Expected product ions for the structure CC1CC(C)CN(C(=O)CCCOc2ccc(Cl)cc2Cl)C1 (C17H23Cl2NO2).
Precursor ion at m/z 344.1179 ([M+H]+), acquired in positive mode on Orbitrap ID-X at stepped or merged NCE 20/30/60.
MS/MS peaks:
182.1540 100
344.1178 44
55.0539 30
114.1276 11
97.1008 10
86.0596 6
140.1068 6
69.0695 5
112.1117 4
98.0960 3
